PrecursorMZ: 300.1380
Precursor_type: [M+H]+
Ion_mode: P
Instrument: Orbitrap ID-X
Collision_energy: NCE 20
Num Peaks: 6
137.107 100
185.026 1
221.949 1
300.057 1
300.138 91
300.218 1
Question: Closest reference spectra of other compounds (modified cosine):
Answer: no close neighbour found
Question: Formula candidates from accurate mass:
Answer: C11H15F2N7O (+0.4 ppm), C13H18F5NO (-0.4 ppm), C13H21N3O3S (+1.2 ppm), C8H22ClN7OS (+4.1 ppm), C10H19F2N3O5 (+4.8 ppm); 17 CHNOPSFCl formulas within 5 ppm
Question: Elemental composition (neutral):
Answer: C13H21N3O3S
Question: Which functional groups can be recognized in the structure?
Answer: amide, sulfone, pyrazole
Question: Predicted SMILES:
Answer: Cc1nn(C)c(C)c1C(C)C(=O)N1CCS(=O)(=O)CC1
